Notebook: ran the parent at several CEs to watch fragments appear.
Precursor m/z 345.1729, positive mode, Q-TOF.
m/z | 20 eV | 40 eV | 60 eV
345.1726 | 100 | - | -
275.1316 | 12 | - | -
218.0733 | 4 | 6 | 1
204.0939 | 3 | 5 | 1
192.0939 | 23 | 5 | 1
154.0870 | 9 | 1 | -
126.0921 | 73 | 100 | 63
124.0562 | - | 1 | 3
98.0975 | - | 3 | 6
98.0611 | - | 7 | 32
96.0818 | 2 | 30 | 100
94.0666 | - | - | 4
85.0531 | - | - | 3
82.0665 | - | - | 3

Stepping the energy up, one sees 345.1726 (C18H22FN4O2+) lose its lead to 96.0818 (C6H10N+).
Question: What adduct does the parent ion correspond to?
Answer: [M+H]+
Question: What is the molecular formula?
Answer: C18H21FN4O2
Question: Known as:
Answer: N-[1-(4-fluorophenyl)-3-methyl-1H-pyrazol-5-yl]-2-{7-oxa-4-azaspiro[2.5]octan-4-yl}acetamide
Question: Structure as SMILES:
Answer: Cc1cc(NC(=O)CN2CCOCC23CC3)n(-c2ccc(F)cc2)n1
